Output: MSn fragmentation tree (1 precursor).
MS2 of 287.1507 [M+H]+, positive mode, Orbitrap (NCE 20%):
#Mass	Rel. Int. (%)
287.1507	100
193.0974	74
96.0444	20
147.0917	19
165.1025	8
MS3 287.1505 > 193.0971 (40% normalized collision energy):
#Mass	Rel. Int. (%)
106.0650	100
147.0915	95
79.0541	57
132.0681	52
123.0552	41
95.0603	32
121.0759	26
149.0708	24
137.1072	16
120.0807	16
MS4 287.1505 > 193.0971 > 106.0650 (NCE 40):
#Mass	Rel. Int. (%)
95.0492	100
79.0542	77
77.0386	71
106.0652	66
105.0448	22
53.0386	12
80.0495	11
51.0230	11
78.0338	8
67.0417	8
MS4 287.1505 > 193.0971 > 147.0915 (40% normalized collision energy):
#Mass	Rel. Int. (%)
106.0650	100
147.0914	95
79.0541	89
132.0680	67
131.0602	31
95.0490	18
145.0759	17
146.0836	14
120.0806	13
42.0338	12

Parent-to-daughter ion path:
C15H19N4O2+ -(C5H6N2)-> C10H13N2O2+ -(C3H5NO2)-> C7H8N+
C15H19N4O2+ -(C5H6N2)-> C10H13N2O2+ -(CH2O2)-> C9H11N2+
FORMULA: C15H18N4O2
SMILES: C(=O)(Nc1ccncc1)c1cn(C)nc1C1CCOCC1
